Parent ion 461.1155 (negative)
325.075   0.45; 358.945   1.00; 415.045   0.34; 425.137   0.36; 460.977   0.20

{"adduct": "[M+Cl]-", "candidate_formulas": "C22H23ClN4O3 (+0.5 ppm), C16H27FN2O8S (-2.6 ppm), C12H24ClFN10O2S (-3.8 ppm); 110 CHNOPSFCl formulas within 5 ppm", "formula": "C22H23ClN4O3", "smiles": "COc1ccc(NC(=O)Cn2c(Nc3cc(C)cc(C)c3)nc(C)cc2=O)cc1Cl", "instrument": "Orbitrap ID-X", "collision_energy": "15% (normalized)"}
